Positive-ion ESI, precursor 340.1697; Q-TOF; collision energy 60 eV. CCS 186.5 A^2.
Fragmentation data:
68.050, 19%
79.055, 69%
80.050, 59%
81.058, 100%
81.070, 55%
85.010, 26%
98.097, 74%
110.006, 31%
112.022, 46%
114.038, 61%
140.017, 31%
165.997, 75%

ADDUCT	[M+H]+
FORMULA	C16H25N3O3S
SMILES	CCNC(=O)c1cc(NC(=O)NCC2(CCOC)CC2)c(C)s1
